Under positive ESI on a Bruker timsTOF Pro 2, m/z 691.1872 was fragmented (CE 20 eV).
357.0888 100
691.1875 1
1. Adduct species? [2M+Na]+
2. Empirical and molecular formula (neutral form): C16H18N2O4S
